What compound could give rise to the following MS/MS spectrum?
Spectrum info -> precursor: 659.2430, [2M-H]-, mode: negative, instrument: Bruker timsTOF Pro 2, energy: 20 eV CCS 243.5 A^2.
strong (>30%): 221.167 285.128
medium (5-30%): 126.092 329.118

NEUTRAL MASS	330.1249
PRECURSOR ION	C28H43N4O10S2-
FORMULA	C14H22N2O5S
RDBE	5
GROUPS	carboxylic acid, sulfone
SMILES	CCCC(C(=O)O)S(=O)(=O)Cc1noc(C2CCCCC2)n1
